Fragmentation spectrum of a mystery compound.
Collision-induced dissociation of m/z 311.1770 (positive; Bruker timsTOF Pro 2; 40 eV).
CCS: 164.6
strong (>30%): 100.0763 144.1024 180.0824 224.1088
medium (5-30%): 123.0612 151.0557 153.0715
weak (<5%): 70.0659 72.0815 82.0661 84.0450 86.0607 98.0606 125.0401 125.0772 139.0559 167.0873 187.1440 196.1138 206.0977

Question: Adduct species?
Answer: [M+H]+
Question: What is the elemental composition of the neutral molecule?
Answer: C16H23FN2O3
Question: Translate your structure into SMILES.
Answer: OC(CN1CCOCC1)CN1CCOc2cccc(F)c2C1
